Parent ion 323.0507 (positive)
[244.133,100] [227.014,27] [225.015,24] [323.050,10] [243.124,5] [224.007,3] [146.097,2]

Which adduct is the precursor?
[M+H]+
Suggest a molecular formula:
C13H15BrN4O
Top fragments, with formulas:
244.133 C13H16N4O+, 243.124 C13H15N4O+, 225.015 C10H12BrN+
What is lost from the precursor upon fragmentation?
Br (a bromine radical) to 244.133, BrH (hydrogen bromide) to 243.124
Hydrogen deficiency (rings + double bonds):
8
Propose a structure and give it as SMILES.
Cc1cc2c(cc1Br)N(Cc1nc(=O)[nH][nH]1)CCC2
Any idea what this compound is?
5-[(7-bromo-6-methyl-1,2,3,4-tetrahydroquinolin-1-yl)methyl]-2,3-dihydro-1H-1,2,4-triazol-3-one
Which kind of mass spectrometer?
Bruker timsTOF Pro 2
Collision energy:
20 eV
CCS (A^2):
161.1
